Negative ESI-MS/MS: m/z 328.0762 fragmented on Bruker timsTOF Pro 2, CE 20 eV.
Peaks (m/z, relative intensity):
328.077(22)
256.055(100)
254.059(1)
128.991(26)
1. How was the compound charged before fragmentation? [M-H]-
2. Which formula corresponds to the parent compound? C15H17ClFNO4
3. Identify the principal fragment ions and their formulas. 256.055 C12H12ClFNO2-; 128.991 C6H3ClF-
4. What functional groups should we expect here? carboxylic acid; amide; benzene ring; aryl fluoride; aryl chloride
5. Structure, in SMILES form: O=C(O)CCN(C(=O)c1ccc(Cl)cc1F)C1CCOCC1
